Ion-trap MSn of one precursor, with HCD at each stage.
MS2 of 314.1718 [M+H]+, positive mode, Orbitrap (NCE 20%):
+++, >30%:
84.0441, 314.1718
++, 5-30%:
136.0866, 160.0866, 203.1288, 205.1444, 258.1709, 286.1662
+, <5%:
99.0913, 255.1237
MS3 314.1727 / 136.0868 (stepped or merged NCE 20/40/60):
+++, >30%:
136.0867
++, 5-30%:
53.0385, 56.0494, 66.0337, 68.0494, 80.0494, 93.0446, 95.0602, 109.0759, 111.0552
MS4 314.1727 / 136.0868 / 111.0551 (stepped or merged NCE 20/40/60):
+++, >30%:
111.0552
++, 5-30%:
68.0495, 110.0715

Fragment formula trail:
C15H20N7O+, minus C8H10N4O gives C7H10N3+
Neutral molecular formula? C15H19N7O
What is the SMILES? Cc1ccnc(N2CC3CN(C(=O)c4cn(C)nn4)CC3C2)n1
